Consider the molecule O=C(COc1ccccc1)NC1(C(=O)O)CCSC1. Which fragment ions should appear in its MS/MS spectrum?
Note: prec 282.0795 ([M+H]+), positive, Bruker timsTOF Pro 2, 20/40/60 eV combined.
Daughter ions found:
236.075  999 = C12H14NO2S+
77.039  813 = C6H5+
107.050  482 = C7H7O+
114.038  283 = C5H8NS+
85.011  211 = C4H5S+
79.054  180 = C6H7+
102.037  121 = C4H8NS+
208.080  120 = C11H14NOS+
131.017  103 = C5H7O2S+
87.026  94 = C4H7S+
160.043  85 = C6H10NO2S+
282.080  50 = C13H16NO4S+
CCS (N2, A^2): 161.1
